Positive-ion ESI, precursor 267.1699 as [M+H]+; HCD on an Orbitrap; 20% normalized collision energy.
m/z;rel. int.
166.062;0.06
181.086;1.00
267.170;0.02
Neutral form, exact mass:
266.1630
Formulas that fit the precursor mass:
C12H24F2N2S (-0.8 ppm), C14H22N2O3 (-1.6 ppm), C9H23ClN6O (+1.6 ppm), C7H22N8OS (-4.2 ppm), C7H19FN8O2 (+4.2 ppm); 6 CHNOPSFCl formulas within 5 ppm
What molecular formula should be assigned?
C14H22N2O3
Key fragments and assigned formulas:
181.086 C10H13O3+; 166.062 C9H10O3+
Compound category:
Benzene and substituted derivatives / Phenylmethylamines
What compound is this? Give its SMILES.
COc1ccc(CN2CCNCC2)c(OC)c1OC
What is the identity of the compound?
Trimetazidine
